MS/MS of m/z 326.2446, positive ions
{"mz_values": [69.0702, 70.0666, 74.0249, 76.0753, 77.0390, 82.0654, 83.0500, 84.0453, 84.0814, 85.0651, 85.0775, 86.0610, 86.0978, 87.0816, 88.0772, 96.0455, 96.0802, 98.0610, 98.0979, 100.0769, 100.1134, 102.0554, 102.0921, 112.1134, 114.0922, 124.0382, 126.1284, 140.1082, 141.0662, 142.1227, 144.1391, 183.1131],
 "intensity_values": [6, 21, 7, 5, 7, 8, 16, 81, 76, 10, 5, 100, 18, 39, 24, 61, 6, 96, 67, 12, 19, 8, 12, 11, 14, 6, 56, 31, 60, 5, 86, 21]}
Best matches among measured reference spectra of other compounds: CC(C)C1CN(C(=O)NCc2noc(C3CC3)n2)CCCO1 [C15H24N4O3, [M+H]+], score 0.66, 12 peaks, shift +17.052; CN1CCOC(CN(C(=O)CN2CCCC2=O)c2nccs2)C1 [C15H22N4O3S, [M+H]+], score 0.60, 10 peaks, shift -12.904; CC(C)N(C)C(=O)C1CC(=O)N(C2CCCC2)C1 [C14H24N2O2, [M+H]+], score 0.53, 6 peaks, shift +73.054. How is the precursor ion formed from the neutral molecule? [M+H]+. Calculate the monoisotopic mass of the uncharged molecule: 325.2365. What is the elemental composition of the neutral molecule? C17H31N3O3. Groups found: lactam, urea. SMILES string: C(CC)N1CC(CNC(=O)N2CCCOC(C(C)C)C2)CC1=O. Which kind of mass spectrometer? Bruker timsTOF Pro 2. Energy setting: 60 eV. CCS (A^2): 172.0.
